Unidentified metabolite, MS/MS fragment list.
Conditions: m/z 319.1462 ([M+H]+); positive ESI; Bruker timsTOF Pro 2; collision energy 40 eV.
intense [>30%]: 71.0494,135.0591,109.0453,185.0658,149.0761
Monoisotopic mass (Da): 318.1380. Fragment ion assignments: 135.0591 C9H8F+, 109.0453 C7H6F+, 71.0494 C4H7O+. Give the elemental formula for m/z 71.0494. C4H7O+. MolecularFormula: C17H19FN2O3. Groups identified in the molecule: benzene ring; aryl fluoride. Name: 5-[4-(4-fluorophenyl)oxan-4-yl]-3-(oxolan-2-yl)-1,2,4-oxadiazole. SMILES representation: Fc1ccc(C2(c3nc(C4CCCO4)no3)CCOCC2)cc1.
